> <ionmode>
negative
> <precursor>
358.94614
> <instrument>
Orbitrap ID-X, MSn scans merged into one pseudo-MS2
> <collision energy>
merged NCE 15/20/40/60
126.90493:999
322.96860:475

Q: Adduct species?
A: [M+Cl]-
Q: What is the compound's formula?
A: C12H9IN2O
Q: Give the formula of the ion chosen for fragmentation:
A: C12H9ClIN2O-
Q: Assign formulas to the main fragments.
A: 322.96860 C12H8IN2O-; 126.90493 I-
Q: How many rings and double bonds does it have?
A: 9
Q: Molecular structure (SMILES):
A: O=C(Nc1cccnc1)c1cccc(I)c1
Q: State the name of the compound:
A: 3-iodo-N-(pyridin-3-yl)benzamide
